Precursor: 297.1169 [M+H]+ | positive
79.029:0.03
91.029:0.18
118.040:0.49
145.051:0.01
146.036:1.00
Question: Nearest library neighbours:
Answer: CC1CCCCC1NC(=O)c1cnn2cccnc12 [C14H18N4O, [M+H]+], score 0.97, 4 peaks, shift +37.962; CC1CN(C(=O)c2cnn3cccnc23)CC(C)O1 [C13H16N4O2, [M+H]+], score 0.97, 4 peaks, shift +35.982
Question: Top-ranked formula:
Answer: C13H14F2N4O2
Question: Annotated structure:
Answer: O=C(NC1CCCC(F)(F)C1O)c1cnn2cccnc12
Question: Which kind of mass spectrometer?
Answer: Bruker timsTOF Pro 2
Question: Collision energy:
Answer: 60 eV
Question: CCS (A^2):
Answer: 160.3
